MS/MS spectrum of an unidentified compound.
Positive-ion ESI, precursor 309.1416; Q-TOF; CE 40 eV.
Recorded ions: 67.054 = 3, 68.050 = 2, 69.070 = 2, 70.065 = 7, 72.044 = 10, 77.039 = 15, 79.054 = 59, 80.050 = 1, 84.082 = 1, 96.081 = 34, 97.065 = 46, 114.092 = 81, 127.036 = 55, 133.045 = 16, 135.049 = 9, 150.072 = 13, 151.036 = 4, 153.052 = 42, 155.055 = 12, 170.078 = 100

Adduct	[M+H]+
Neutral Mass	308.1336
Precursor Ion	C16H19F2N2O2+
Fragments	170.078 C9H10F2N+, 114.092 C6H12NO+, 79.054 C6H7+
Formula	C16H18F2N2O2
Groups	urea, benzene ring, aryl fluoride
Smiles	O=C(NC1CC2CCC1O2)NC1CC1c1c(F)cccc1F
